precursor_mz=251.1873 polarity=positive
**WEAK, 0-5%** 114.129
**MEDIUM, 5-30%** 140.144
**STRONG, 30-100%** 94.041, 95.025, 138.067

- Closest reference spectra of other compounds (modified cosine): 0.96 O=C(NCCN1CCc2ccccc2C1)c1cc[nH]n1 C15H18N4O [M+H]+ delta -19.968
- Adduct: [M+H]+
- Neutral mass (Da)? 250.1794
- Possible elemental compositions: C10H23FN4O2 (-1.9 ppm), C13H22N4O (+2.6 ppm), C12H26O5 (+8.0 ppm); 5 CHNOPSFCl formulas within 10 ppm
- Best-fit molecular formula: C13H22N4O
- RDBE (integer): 5
- Which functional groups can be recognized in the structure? amide; tertiary amine; piperidine; pyrazole
- Candidate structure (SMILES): c1cc(C(=O)NCCN2CC(C)CC(C)C2)n[nH]1
- Instrument: Bruker timsTOF Pro 2
- CE: 40 eV
- CCS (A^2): 159.0
